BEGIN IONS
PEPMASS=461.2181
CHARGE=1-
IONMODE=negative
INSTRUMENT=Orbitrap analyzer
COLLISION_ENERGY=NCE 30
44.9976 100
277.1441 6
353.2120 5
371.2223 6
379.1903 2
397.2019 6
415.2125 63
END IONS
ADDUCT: [M+HCOO]-
CANDIDATE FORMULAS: C24H32O6 (0.0 ppm), C17H38ClFN4S2 (-2.8 ppm), C15H31F3N6O2S (+4.2 ppm); 49 CHNOPSFCl formulas within 5 ppm
FORMULA: C24H32O6
RDBE: 9
CLASS: Steroids and steroid derivatives
NP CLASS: Terpenoids / Steroids / Bufadienolides
SMILES: C12(C)C(O)C(=O)C3C(CCC4CC(O)CCC43C)C1(O)CCC2c1ccc(=O)oc1
REPORTED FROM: Bufo gargarizans, Bufo bufo
